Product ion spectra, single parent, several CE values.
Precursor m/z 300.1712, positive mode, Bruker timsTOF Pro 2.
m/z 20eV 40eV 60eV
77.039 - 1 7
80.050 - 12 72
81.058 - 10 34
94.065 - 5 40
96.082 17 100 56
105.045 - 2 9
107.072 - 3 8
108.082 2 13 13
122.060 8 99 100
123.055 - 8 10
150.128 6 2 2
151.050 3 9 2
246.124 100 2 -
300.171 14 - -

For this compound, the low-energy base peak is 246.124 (C13H16N3O2+) and the high-energy base peak is 122.060 (C7H8NO+).
{"adduct": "[M+H]+", "fragments": "246.124 C13H16N3O2+, 123.055 C6H7N2O+, 122.060 C7H8NO+, 108.082 C7H10N+, 96.082 C6H10N+, 94.065 C6H8N+, 81.058 C5H7N+, 80.050 C5H6N+", "formula": "C17H21N3O2", "smiles": "Cc1ccc(C(=O)NCc2ccnc(OCC3CC3)c2)n1C"}
